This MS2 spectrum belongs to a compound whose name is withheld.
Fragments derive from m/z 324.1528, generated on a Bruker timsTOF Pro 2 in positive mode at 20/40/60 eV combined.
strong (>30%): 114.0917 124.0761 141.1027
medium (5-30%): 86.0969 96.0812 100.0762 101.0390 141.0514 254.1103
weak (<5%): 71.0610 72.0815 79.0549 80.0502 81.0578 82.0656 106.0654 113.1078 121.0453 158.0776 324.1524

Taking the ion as [M+H]+, the neutral mass is 324.1528 - 1.0073 = 323.1455 Da.
Of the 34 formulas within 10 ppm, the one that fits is C16H19F2N3O2 (+3.1 ppm, RDBE 8).
Annotated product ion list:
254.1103 C12H14F2N3O+, loss of C4H6O
141.1027 C7H13N2O+, loss of C9H7F2NO
141.0514 C8H7F2+, loss of C8H13N3O2
124.0761 C7H10NO+, loss of C9H10F2N2O
101.0390 C8H5+, loss of C8H15F2N3O2
96.0812 C6H10N+, loss of C10H10F2N2O2
82.0656 C5H8N+, loss of C11H12F2N2O2
Putative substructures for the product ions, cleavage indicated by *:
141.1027 *Nc1c(C)noc1C(C)C
141.0514 *CCc1cc(F)cc(F)c1
124.0761 *c1c(C)noc1C(C)C
Final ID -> Cc1noc(C(C)C)c1NC(=O)NCCc1cc(F)cc(F)c1 | C16H19F2N3O2
Similar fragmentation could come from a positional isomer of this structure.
